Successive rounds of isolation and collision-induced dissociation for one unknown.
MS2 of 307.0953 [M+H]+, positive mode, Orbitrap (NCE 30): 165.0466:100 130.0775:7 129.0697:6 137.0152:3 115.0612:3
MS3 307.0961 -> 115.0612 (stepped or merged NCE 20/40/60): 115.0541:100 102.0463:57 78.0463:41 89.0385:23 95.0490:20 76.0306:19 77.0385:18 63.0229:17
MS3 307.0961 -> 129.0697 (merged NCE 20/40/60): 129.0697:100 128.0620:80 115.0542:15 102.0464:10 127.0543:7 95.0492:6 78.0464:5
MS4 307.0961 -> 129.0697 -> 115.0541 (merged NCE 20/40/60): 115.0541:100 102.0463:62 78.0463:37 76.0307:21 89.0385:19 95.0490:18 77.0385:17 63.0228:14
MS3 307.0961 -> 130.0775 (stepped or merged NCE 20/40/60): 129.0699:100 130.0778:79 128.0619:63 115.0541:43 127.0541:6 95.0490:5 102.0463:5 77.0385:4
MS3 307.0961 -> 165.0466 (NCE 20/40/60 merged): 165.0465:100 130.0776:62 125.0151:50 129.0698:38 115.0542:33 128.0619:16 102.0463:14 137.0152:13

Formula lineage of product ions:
C14H16ClN4O2+ -(C11H9ClO)-> C3H7N4O+
C14H16ClN4O2+ -(C4H7ClN4O2)-> C10H9+ -(CH2)-> C9H7+
C14H16ClN4O2+ -(C4H6ClN4O2)-> C10H10+
C14H16ClN4O2+ -(C4H6N4O2)-> C10H10Cl+
Q: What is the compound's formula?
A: C14H15ClN4O2
Q: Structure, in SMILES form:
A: O=C(NCc1n[nH]c(=O)[nH]1)C1(c2cccc(Cl)c2)CCC1
